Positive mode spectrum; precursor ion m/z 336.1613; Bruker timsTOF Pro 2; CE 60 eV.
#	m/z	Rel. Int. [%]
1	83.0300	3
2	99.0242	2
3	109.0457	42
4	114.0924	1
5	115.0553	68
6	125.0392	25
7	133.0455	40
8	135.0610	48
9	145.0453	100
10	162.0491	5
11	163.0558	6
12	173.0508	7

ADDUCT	[M+H]+
NEUTRAL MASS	335.1533
FORMULA	C18H22FNO4
GROUPS	carboxylic acid; amide; benzene ring; aryl fluoride
SMILES	O=C(O)CCN(C(=O)C1CC1c1cccc(F)c1)C1CCOCC1
NAME	3-{1-[2-(3-fluorophenyl)cyclopropyl]-N-(oxan-4-yl)formamido}propanoic acid
